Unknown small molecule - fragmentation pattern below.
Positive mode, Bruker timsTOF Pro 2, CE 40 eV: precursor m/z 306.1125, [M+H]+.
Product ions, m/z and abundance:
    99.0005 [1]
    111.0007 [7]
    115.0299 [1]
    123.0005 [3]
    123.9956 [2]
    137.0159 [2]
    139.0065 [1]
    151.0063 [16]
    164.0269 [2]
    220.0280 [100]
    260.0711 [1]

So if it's [M+H]+, the molecule itself is 306.1125 - 1.0073 = 305.1052 Da.
Elemental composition C14H16ClN5O (+2.9 ppm, RDBE 9), picked from 45 formulas within 10 ppm.
Taking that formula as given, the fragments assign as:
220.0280 C10H7ClN3O+, loss of C4H10N2
111.0007 C6H4Cl+, loss of C8H13N5O
Record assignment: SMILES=Cc1nn(-c2cccc(Cl)c2)nc1C(=O)N1CCC(N)C1; formula=C14H16ClN5O
